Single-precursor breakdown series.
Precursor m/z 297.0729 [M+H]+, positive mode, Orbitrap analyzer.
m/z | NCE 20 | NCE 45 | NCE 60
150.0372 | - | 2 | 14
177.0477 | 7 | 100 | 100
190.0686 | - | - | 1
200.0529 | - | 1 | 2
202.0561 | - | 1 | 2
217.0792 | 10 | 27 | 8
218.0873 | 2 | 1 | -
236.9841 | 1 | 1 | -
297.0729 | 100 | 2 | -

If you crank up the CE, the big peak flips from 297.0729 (C13H17N2O2S2+) to 177.0477 (C9H9N2S+).
{"fragments": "217.0792 C12H13N2S+; 177.0477 C9H9N2S+; 150.0372 C8H8NS+", "formula": "C13H16N2O2S2", "smiles": "Cc1cccc2nc(N3CCC(S(C)(=O)=O)C3)sc12"}
